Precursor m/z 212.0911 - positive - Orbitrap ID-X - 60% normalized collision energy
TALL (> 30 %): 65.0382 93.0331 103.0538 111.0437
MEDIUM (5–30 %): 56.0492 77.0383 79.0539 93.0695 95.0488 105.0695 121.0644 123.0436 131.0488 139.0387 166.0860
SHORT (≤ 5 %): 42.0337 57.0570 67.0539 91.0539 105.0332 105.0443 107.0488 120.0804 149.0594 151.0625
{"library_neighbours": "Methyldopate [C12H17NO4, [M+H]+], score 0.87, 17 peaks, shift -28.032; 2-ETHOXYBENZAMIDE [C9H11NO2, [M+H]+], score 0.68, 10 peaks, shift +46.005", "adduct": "[M+H]+", "formula": "C10H13NO4", "fragments": "123.0436 C7H7O2+, 111.0437 C6H7O2+, 103.0538 C8H7+, 93.0331 C6H5O+, 65.0382 C5H5+", "smiles": "CC(N)(Cc1ccc(O)c(O)c1)C(=O)O", "name": "methyldopa"}
